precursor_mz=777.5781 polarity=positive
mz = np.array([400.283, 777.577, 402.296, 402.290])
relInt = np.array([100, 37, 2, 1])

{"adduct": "[2M+Na]+", "neutral_mass": "377.2930", "formula": "C23H39NO3", "instrument": "Bruker timsTOF Pro 2", "collision_energy": "20 eV", "ccs": "291.8"}
